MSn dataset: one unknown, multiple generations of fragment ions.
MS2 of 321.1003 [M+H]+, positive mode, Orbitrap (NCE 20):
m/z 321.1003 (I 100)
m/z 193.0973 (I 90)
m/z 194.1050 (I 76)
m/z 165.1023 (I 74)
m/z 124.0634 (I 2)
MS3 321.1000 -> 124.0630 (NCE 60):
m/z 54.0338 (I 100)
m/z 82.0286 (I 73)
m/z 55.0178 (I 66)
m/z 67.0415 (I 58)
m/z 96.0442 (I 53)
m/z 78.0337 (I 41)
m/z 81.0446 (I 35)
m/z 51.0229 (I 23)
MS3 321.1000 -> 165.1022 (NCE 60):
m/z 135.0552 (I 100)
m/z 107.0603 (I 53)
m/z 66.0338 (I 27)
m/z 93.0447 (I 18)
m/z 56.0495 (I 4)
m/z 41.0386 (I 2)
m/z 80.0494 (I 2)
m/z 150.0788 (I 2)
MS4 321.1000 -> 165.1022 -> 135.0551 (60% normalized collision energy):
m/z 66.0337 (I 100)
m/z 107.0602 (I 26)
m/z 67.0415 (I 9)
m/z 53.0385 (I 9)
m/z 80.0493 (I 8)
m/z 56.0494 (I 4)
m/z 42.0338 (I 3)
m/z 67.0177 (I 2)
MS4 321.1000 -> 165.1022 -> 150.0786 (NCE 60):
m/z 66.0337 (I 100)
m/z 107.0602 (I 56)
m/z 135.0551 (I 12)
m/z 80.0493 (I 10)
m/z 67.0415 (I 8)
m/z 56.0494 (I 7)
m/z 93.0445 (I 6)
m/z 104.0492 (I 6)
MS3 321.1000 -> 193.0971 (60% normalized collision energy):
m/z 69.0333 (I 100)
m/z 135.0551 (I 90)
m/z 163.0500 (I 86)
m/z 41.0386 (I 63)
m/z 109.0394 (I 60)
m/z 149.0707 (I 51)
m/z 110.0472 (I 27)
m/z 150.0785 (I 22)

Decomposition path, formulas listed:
C16H18ClN2O3+ -(C10H10ClO2)-> C6H8N2O+
C16H18ClN2O3+ -(C7H5ClO2)-> C9H13N2O+ -(C2H6)-> C7H7N2O+
C16H18ClN2O3+ -(C7H5ClO2)-> C9H13N2O+ -(CH3)-> C8H10N2O+
C16H18ClN2O3+ -(C6H5ClO)-> C10H13N2O2+
FORMULA	C16H17ClN2O3
SMILES	COc1ccc(NC(=O)C(C)(C)Oc2ccc(Cl)cc2)cn1
